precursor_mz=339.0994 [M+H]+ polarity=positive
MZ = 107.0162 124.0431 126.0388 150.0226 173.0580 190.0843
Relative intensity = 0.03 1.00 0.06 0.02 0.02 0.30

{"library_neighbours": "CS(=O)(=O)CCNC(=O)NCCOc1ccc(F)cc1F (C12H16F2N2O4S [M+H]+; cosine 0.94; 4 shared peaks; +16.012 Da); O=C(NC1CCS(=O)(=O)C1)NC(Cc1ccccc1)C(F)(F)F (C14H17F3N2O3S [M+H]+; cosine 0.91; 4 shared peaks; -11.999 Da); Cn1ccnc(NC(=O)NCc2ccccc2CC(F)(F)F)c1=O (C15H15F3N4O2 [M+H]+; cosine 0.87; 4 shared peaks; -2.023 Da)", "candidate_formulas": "C8H13ClF2N10O (-2.7 ppm), C13H17F3N2O3S (+2.7 ppm), C8H16ClFN10S (-9.3 ppm); 97 CHNOPSFCl formulas within 10 ppm", "formula": "C13H17F3N2O3S", "fragments": "190.0843 C9H11F3N+, 124.0431 C3H10NO2S+, 107.0162 C3H7O2S+", "name": "3-(2-methanesulfonylethyl)-1-(1,1,1-trifluoro-3-phenylpropan-2-yl)urea", "smiles": "CS(=O)(=O)CCNC(=O)NC(Cc1ccccc1)C(F)(F)F", "instrument": "Bruker timsTOF Pro 2", "collision_energy": "20 eV", "ccs": "164.6"}
